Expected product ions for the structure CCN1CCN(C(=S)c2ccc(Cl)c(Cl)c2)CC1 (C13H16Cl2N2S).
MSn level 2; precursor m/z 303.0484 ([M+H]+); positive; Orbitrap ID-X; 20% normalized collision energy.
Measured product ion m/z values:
m/z (Th), Relative intensity, label
72.0806, 0.152, C4H10N+
113.1071, 0.051, C6H13N2+
151.0322, 0.030, 
188.9326, 0.353, C7H3Cl2S+
231.9748, 0.583, C9H8Cl2NS+
257.9904, 0.970, C11H10Cl2NS+
260.0060, 0.046, C11H12Cl2NS+
269.0605, 0.038, 
303.0484, 1.000, C13H17Cl2N2S+
